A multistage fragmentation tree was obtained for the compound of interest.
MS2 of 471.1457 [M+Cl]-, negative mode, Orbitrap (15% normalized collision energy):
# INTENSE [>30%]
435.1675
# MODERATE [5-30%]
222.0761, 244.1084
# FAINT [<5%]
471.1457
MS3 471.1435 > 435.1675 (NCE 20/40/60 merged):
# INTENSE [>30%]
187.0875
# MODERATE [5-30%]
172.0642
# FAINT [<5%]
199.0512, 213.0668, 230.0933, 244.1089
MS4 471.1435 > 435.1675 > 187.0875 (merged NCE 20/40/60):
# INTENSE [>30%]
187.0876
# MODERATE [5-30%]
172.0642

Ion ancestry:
C23H24ClN4O5- -(ClH)-> C23H23N4O5- -(C12H12N2O4)-> C11H11N2O-
Q: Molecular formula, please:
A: C23H24N4O5
Q: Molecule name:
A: ETHYL 3-(2-{3-[2-(METHYLCARBAMOYL)ETHYL]-2-OXO-1,2-DIHYDROQUINOXALIN-1-YL}ACETAMIDO)BENZOATE
Q: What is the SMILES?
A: CCOC(=O)c1cccc(NC(=O)Cn2c(=O)c(CCC(=O)NC)nc3ccccc32)c1
